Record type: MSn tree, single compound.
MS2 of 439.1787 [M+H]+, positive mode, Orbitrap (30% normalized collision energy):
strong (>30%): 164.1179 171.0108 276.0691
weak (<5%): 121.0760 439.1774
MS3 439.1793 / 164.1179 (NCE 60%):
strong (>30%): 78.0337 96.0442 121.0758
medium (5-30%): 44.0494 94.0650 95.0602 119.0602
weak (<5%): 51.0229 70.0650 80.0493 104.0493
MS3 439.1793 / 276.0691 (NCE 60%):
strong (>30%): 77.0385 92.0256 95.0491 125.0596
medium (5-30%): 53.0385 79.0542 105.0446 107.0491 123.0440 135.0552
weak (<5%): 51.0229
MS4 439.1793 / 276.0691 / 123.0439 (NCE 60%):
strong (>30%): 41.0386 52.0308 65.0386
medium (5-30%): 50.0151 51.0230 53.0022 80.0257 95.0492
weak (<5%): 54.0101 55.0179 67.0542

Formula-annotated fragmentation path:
C23H27N4O3S+, minus C14H13NO3S gives C9H14N3+
C23H27N4O3S+, minus C9H13N3 gives C14H14NO3S+
What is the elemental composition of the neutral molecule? C23H26N4O3S
Top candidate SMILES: COc1ccc(S(=O)(=O)Nc2ccc(CN3CCN(c4ccccn4)CC3)cc2)cc1
